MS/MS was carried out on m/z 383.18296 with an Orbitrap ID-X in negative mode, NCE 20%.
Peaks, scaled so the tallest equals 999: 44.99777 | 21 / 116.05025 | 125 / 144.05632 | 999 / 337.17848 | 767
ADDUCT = [M+HCOO]-
FORMULA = C18H22N6O
SMILES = CC(C)c1cc(C(=O)NCCn2cc(-c3ccccc3)nn2)n(C)n1
